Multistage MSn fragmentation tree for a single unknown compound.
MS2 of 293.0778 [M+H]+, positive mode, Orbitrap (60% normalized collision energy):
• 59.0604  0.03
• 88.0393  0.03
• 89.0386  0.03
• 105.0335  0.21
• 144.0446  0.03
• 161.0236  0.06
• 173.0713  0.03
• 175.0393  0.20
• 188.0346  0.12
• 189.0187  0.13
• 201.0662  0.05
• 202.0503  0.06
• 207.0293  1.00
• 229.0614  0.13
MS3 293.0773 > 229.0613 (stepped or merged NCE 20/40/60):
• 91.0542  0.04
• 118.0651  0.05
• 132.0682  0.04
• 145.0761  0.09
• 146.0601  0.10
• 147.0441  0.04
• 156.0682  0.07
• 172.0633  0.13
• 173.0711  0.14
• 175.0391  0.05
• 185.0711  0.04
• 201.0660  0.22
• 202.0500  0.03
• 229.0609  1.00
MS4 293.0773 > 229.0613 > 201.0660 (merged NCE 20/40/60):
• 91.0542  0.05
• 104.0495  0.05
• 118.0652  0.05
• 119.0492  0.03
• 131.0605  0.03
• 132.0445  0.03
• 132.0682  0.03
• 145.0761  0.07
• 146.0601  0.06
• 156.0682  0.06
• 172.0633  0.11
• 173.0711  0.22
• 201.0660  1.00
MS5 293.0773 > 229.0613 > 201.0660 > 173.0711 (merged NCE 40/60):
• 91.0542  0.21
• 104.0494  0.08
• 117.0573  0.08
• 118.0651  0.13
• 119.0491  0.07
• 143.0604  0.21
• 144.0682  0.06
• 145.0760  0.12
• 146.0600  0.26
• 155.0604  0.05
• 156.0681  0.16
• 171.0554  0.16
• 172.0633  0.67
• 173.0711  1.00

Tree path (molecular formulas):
C13H13N2O6+ -(CH4O3)-> C12H9N2O3+ -(CO)-> C11H9N2O2+ -(CO)-> C10H9N2O+
formula: C13H12N2O6
name: HADA
smiles: NC(CNC(=O)c1cc2ccc(O)cc2oc1=O)C(=O)O
